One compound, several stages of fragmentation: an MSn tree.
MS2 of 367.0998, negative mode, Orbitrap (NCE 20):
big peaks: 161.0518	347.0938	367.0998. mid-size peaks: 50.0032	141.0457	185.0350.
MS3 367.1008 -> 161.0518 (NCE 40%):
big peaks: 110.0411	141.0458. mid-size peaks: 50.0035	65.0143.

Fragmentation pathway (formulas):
C19H13F2N4O2- -(C10H7FN2O2)-> C9H6FN2-
How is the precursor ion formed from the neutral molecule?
[M-H]-
Neutral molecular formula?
C19H14F2N4O2
Propose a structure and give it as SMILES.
C=CC(=O)Nc1cc(NC(=O)c2cnn(-c3ccccc3F)c2)ccc1F
